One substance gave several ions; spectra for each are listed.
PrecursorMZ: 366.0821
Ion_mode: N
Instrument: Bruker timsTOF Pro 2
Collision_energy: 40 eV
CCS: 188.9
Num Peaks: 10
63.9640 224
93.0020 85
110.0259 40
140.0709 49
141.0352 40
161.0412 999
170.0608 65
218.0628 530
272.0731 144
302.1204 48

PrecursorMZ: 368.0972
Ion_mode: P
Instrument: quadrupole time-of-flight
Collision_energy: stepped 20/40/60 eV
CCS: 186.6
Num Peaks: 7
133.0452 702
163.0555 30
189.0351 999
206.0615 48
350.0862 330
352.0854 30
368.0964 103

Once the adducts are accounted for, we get 367.0894 from 366.0821 as [M-H]-, 367.0899 from 368.0972 as [M+H]+.
Formula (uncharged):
C17H18FNO5S
Annotate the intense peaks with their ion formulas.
from the [M-H]- precursor, 272.0731 C15H11FNO3-; 218.0628 C12H9FNO2-; 161.0412 C10H6FO-; 93.0020 C2H5O2S-; 63.9640 O2S-
Elucidated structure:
O=C(NCC1(O)CCS(=O)(=O)CC1)c1ccc(-c2ccccc2F)o1
Substance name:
5-(2-fluorophenyl)-N-[(4-hydroxy-1,1-dioxo-1lambda6-thian-4-yl)methyl]furan-2-carboxamide
